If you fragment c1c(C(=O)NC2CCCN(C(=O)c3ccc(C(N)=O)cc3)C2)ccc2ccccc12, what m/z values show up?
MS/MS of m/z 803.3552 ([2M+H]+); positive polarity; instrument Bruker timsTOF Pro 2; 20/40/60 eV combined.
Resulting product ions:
#mass;I(rel)
84.080;32
122.096;20
155.050;426
231.112;21
384.170;39
385.154;218
402.181;1000
